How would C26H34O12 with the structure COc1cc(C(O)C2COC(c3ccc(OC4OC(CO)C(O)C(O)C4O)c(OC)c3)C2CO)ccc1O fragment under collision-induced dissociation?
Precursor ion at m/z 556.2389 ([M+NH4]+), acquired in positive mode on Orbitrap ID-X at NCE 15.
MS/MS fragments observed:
> 30 %: 341.138
5–30 %: 359.149; 329.138; 311.128; 189.091; 323.128; 137.060; 187.075; 205.086; 175.075; 217.086; 235.097
